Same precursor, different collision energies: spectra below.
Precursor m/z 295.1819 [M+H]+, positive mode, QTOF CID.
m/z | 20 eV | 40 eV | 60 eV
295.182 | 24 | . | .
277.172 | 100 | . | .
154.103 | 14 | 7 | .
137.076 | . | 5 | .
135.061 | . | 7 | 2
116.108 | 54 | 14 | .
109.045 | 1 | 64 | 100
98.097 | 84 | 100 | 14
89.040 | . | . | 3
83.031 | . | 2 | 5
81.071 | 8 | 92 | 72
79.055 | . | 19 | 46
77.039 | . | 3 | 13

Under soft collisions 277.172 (C16H22FN2O+) leads; under hard collisions 109.045 (C7H6F+) leads.
Question: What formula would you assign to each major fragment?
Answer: 277.172 C16H22FN2O+; 154.103 C9H13FN+; 116.108 C6H14NO+; 109.045 C7H6F+; 98.097 C6H12N+; 81.071 C6H9+; 77.039 C6H5+
Question: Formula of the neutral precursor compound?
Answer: C16H23FN2O2
Question: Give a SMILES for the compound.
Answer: O=C(NCCCc1cccc(F)c1)NCC1CCCC1O
